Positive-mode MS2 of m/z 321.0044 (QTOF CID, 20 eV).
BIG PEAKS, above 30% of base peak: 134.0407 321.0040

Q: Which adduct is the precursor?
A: [M+H]+
Q: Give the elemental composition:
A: C14H10BrFN2O
Q: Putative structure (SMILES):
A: Cc1cc(Br)cn(Cc2ccc(C#N)cc2F)c1=O
